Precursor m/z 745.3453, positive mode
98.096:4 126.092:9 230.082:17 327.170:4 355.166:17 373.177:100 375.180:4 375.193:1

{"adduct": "[2M+H]+", "formula": "C20H24N2O5", "rdbe": "10", "smiles": "CCCCN1C(=O)c2ccc(C(=O)N3CC(C(=O)O)CCC3C)cc2C1=O", "name": "1-(2-butyl-1,3-dioxo-2,3-dihydro-1H-isoindole-5-carbonyl)-6-methylpiperidine-3-carboxylic acid", "instrument": "Bruker timsTOF Pro 2", "collision_energy": "40 eV", "ccs": "276.9"}
